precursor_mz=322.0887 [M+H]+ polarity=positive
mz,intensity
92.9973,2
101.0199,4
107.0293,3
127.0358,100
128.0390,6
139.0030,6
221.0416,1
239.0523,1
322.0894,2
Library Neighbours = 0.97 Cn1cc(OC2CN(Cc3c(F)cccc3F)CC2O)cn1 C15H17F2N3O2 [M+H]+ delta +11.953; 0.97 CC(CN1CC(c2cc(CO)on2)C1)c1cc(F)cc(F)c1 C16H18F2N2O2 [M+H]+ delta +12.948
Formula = C16H13F2NO4
Fragments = 139.0030 C6H3O4+, 127.0358 C7H5F2+
Smiles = O=C(O)c1coc(C(=O)N(Cc2c(F)cccc2F)C2CC2)c1
Instrument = Bruker timsTOF Pro 2
Collision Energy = 20/40/60 eV combined
Ccs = 167.9
